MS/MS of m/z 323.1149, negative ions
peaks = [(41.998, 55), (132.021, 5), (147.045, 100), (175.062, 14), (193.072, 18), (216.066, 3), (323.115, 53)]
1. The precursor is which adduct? [M-H]-
2. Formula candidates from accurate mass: C17H16N4O3 (-0.2 ppm), C16H24Cl2F2 (-0.4 ppm), C14H25FO3S2 (-2.3 ppm); 25 CHNOPSFCl formulas within 5 ppm
3. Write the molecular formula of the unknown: C17H16N4O3
4. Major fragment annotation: 175.062 C8H7N4O-; 147.045 C9H7O2-; 41.998 CNO-
5. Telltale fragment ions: 41.998 = cyanate
6. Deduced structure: COc1cccc2cc(C(=O)NC3CN(c4cnccn4)C3)oc12
7. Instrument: Orbitrap ID-X
8. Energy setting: 20% (normalized)
